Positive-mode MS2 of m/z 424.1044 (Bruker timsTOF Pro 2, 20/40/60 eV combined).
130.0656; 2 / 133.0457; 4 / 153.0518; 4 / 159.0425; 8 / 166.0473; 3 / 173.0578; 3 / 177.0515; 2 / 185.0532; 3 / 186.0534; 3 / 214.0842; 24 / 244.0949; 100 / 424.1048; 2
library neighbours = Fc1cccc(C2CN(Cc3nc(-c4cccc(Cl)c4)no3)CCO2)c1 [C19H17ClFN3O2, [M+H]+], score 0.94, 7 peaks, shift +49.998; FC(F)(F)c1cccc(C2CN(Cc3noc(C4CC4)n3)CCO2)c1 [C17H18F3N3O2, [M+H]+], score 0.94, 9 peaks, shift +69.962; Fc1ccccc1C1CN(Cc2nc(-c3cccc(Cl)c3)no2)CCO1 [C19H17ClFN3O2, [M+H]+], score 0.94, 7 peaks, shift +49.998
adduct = [M+H]+
candidate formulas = C15H14F5N5O4 (+1.2 ppm), C20H17ClF3N3O2 (+2.3 ppm), C17H24Cl2FN3O2S (+4.9 ppm), C22H16F2N3O2P (+5.4 ppm), C15H14FN7O7 (+7.7 ppm); 226 CHNOPSFCl formulas within 10 ppm
formula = C20H17ClF3N3O2
fragments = 244.0949 C12H13F3NO+, 214.0842 C11H11F3N+, 159.0425 C8H6F3+
smiles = FC(F)(F)c1ccc(C2CN(Cc3nc(-c4cccc(Cl)c4)no3)CCO2)cc1
